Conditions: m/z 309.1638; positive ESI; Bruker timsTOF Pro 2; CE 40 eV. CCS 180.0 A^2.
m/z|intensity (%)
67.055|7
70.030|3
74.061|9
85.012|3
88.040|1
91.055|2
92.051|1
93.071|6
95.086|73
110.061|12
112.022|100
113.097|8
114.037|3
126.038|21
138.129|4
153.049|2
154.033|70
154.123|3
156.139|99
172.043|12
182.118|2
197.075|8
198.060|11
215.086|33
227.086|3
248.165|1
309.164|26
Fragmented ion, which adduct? [M+H]+. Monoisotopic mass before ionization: 308.1558. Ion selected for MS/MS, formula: C16H25N2O2S+. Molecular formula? C16H24N2O2S. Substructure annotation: amide; morpholine; thiazole. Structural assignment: Cc1ncsc1CCC(=O)N1CCOC2(CCCCC2)C1.
